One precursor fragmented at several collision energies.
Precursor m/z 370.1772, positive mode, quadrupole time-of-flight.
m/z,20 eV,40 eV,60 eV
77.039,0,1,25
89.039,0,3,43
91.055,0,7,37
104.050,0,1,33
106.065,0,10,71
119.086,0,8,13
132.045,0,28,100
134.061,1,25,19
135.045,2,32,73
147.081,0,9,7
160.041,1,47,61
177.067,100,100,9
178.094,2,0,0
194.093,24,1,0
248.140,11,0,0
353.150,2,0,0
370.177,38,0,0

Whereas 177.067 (C9H9N2O2+) is the most intense fragment under gentle conditions, 132.045 (C8H6NO+) prevails under harsh ones.
Adduct: [M+H]+
Fragments: 248.140 C13H18N3O2+, 194.093 C9H12N3O2+, 177.067 C9H9N2O2+, 160.041 C9H6NO2+, 134.061 C8H8NO+, 132.045 C8H6NO+, 119.086 C9H11+, 106.065 C7H8N+
Formula: C20H23N3O4
Smiles: CC(C)(CNC(=O)c1ccc(CNC(N)=O)cc1)c1ccc2c(c1)OCO2
